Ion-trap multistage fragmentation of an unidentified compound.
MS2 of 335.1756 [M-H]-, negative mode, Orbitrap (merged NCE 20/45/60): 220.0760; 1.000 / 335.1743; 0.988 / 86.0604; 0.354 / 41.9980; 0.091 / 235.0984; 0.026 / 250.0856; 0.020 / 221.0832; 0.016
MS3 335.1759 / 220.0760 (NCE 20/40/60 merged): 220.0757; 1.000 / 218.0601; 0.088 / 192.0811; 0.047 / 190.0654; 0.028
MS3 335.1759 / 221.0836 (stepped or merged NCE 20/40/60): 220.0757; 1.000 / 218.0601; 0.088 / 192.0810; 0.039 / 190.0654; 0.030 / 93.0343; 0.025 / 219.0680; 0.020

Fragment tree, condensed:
C21H23N2O2-, minus C6H13NO gives C15H10NO-
C21H23N2O2-, minus C6H12NO gives C15H11NO-
Formula	C21H24N2O2
Smiles	COc1ccc(C(CNC(=O)C(C)C)c2c[nH]c3ccccc23)cc1
